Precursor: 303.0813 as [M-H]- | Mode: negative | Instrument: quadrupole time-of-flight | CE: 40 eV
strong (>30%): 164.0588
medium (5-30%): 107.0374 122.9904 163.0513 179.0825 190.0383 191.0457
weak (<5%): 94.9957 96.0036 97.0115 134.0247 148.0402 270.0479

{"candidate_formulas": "C15H16N2O3S (+1.4 ppm), C13H21O4PS (-4.1 ppm), C7H21ClN6OS2 (-6.9 ppm), C16H17O4P (+7.0 ppm); 60 CHNOPSFCl formulas within 10 ppm", "formula": "C15H16N2O3S", "fragments": "190.0383 C9H6N2O3-; 164.0588 C8H8N2O2-; 163.0513 C8H7N2O2-", "smiles": "CNC(=O)c1cc(OC)ccc1NC(=O)Cc1cccs1", "name": "5-methoxy-N-methyl-2-[2-(thiophen-2-yl)acetamido]benzamide"}
